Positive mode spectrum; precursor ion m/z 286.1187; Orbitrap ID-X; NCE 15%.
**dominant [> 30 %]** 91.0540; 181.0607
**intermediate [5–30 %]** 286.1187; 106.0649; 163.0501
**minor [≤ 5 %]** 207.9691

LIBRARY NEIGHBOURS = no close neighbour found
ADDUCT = [M+H]+
CANDIDATE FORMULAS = C15H15N3O3 (+0.3 ppm), C13H17F2N3S (+1.0 ppm), C8H15N9OS (-2.1 ppm), C11H19F3NO2P (+3.1 ppm), C10H16ClN7O (+3.3 ppm); 14 CHNOPSFCl formulas within 5 ppm
FORMULA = C15H15N3O3
DIAGNOSTIC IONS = 91.0540 = benzyl/tropylium
SMILES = O=C(NOCc1ccccc1)c1cnc(C2CC2)[nH]c1=O
